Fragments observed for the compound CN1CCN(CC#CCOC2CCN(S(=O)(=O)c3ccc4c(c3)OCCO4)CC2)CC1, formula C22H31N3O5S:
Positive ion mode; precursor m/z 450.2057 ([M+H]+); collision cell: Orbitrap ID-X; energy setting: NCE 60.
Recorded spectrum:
> 58.0648 -> 0.39 (C3H8N+)
> 70.0647 -> 1.00 (C4H8N+)
> 82.0648 -> 0.16 (C5H8N+)
> 113.1069 -> 0.42 (C6H13N2+)
> 151.0387 -> 0.20
> 153.0543 -> 0.20
> 163.0499 -> 0.60
> 199.0058 -> 0.77 (C8H7O4S+)
